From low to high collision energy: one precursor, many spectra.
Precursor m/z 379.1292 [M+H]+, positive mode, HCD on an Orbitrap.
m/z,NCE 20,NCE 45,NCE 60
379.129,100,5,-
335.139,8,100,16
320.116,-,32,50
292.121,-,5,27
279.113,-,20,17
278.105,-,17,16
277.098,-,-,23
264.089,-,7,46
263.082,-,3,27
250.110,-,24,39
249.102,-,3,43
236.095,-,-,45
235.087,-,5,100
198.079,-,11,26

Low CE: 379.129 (C21H19N2O5+) most intense. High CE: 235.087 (C15H11N2O+) most intense.
{"fragments": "335.139 C20H19N2O3+; 320.116 C19H16N2O3+; 292.121 C18H16N2O2+; 279.113 C17H15N2O2+; 278.105 C17H14N2O2+; 277.098 C17H13N2O2+; 264.089 C16H12N2O2+; 263.082 C16H11N2O2+", "formula": "C21H18N2O5", "np_class": "Alkaloids > Tryptophan alkaloids", "smiles": "O=c1c2c(cc3n1Cc1cc4c(OC)cccc4nc1-3)C(O)(CC)C(=O)OC2", "name": "9-Methoxycamptothecin"}
